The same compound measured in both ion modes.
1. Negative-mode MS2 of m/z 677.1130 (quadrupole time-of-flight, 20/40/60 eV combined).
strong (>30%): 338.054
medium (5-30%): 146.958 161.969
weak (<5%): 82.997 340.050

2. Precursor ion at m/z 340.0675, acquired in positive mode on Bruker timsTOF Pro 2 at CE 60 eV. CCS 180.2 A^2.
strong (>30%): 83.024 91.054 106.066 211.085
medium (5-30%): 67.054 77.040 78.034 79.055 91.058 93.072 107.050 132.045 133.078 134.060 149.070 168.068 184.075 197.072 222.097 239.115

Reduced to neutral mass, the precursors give 339.0601 from 677.1130 as [2M-H]-, 339.0602 from 340.0675 as [M+H]+.
Formula	C15H17NO4S2
Fragments	from the [2M-H]- precursor, 338.054 C15H16NO4S2-; 161.969 C4H4NO2S2-; 146.958 C4H3O2S2-
Smiles	Cc1cc(C)cc(CC(NS(=O)(=O)c2ccsc2)C(=O)O)c1
